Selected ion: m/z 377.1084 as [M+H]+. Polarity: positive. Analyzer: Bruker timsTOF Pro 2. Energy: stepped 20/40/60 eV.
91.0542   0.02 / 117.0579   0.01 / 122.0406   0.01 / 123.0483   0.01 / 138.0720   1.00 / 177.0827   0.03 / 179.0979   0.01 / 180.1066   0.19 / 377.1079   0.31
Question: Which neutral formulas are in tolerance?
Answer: C17H17FN4O3S (+1.6 ppm), C14H27ClFO4PS (-7.7 ppm), C19H20O6S (+8.1 ppm); 143 CHNOPSFCl formulas within 10 ppm
Question: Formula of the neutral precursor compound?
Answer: C17H17FN4O3S
Question: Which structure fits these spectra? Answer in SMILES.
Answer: Cc1noc2ncc(S(=O)(=O)N3CCN(c4ccccc4F)CC3)cc12
